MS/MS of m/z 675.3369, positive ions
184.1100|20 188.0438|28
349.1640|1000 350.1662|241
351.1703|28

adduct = [2M+Na]+
neutral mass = 326.1743
formula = C18H22N4O2
fragments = 349.1640 C18H22N4NaO2+
smiles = COCc1cc(NC(=O)N2CCc3c(C)cc(C)cc3C2)ncn1
instrument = Bruker timsTOF Pro 2
collision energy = stepped 20/40/60 eV
ccs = 269.8
